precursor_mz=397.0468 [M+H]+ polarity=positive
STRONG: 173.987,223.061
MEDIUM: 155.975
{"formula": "C17H11F3N2O4S", "precursor_ion": "C17H12F3N2O4S+", "fragments": "173.987 C5H4NO4S+, 155.975 C5H2NO3S+", "smiles": "O=C(O)c1cc(S(=O)(=O)Nc2ccccc2-c2cc(F)c(F)c(F)c2)c[nH]1", "name": "4-({3',4',5'-trifluoro-[1,1'-biphenyl]-2-yl}sulfamoyl)-1H-pyrrole-2-carboxylic acid", "instrument": "Bruker timsTOF Pro 2", "collision_energy": "20 eV", "ccs": "178.0"}
